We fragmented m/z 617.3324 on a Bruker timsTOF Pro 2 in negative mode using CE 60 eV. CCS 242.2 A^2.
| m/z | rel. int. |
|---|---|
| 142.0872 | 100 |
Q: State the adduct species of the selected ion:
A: [2M-H]-
Q: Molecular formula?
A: C15H23N3O4
Q: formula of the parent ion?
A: C30H45N6O8-
Q: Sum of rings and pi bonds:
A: 6
Q: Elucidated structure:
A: C1(N2CC(NC(=O)N3CC(C)CC(C(=O)O)C3)CC2=O)CC1
